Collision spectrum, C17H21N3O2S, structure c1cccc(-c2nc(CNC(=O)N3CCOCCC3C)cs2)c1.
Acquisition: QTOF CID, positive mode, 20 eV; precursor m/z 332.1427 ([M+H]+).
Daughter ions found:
HIGH | 116.107 217.044
MID | 88.040 174.037 332.143
LOW | 142.087
Collision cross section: 179.1
